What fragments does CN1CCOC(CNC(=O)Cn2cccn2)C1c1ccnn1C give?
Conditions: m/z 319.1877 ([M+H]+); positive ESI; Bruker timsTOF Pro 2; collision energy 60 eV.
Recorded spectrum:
Abundant [over 30%]: m/z 81.046 [C4H5N2+] / 112.077 [C6H10NO+] / 125.072 [C6H9N2O+]
Less abundant [5 to 30%]: m/z 80.050 [C5H6N+] / 82.066 [C5H8N+] / 86.061 [C4H8NO+] / 95.061 [C5H7N2+] / 96.069 [C5H8N2+] / 109.077 [C6H9N2+] / 121.077 [C7H9N2+]
Low abundance [up to 5%]: m/z 83.061 [C4H7N2+] / 92.050 [C6H6N+] / 94.066 [C6H8N+] / 105.046 [C6H5N2+] / 107.061 [C6H7N2+] / 119.061 [C7H7N2+] / 123.092 [C7H11N2+] / 136.088 [C7H10N3+] / 137.072 [C7H9N2O+] / 148.087 [C8H10N3+]
